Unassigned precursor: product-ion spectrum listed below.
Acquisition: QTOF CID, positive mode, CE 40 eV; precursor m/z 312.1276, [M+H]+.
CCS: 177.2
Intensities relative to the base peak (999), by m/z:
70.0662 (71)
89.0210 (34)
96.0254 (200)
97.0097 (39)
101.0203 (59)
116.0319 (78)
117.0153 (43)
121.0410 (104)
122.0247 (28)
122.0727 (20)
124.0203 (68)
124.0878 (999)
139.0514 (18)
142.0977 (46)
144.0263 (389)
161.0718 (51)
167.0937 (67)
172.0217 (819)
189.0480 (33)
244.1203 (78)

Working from [M+H]+: M = 312.1276 - 1.0073 = 311.1203 Da.
Of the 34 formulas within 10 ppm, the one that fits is C13H15F2N5O2 (+3.0 ppm, RDBE 8).
Peak-by-peak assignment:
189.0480 C7H7F2N2O2+, loss of C6H9N3
172.0217 C7H4F2NO2+, loss of C6H12N4
144.0263 C6H4F2NO+, loss of C7H12N4O
116.0319 C5H4F2N+, loss of C8H12N4O2
Bond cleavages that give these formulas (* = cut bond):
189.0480 *NC(=O)c1ccnc(OC(F)F)c1
172.0217 *C(=O)c1ccnc(OC(F)F)c1
144.0263 *c1ccnc(OC(F)F)c1
ID: CC(C)c1nnc(CNC(=O)c2ccnc(OC(F)F)c2)[nH]1  FORMULA: C13H15F2N5O2
